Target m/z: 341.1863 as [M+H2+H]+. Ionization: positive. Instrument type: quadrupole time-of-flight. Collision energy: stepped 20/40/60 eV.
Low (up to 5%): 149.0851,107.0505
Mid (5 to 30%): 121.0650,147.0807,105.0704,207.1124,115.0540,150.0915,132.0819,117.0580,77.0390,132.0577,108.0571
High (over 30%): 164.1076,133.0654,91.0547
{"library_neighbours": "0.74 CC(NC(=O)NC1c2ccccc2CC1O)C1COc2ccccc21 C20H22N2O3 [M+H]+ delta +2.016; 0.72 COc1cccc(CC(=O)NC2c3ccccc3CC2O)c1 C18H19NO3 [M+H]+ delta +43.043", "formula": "C20H22N2O3", "fragments": "207.1124 C11H15N2O2+; 164.1076 C10H14NO+; 147.0807 C10H11O+; 133.0654 C9H9O+; 121.0650 C8H9O+; 115.0540 C9H7+; 105.0704 C8H9+; 91.0547 C7H7+", "diagnostic_ions": "91.0547 = benzyl/tropylium, 77.0390 = phenyl", "rdbe": "11", "smiles": "COc1ccccc1C1CC1NC(=O)NC1c2ccccc2CC1O"}
